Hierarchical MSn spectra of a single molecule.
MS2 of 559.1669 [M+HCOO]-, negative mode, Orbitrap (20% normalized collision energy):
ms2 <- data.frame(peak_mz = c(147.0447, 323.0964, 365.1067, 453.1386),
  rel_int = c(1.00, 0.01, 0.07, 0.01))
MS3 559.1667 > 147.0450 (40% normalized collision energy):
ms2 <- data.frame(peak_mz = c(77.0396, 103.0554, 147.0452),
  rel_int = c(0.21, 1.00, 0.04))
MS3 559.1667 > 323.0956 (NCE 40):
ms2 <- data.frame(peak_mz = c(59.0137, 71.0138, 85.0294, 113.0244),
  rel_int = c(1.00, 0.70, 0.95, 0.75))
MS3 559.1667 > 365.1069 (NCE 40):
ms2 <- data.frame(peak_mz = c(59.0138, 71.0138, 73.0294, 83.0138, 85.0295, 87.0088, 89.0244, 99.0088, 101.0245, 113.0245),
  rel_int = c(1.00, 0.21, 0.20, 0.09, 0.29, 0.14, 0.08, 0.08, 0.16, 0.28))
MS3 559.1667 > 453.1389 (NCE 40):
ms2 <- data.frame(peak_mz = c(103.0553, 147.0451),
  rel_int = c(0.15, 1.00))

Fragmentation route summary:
C24H31O15- -(C15H24O13)-> C9H7O2-
C24H31O15- -(C10H10O4)-> C14H21O11-
C24H31O15- -(C3H6O4)-> C21H25O11-
Question: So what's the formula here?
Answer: C23H30O13
Question: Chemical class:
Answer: Phenylpropanoids and polyketides > Cinnamic acids and derivatives > Cinnamic acid esters
Question: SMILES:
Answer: CC(=O)OCC1OC(OC2(CO)OC(CO)C(OC(=O)C=Cc3ccccc3)C2O)C(O)C(O)C1O
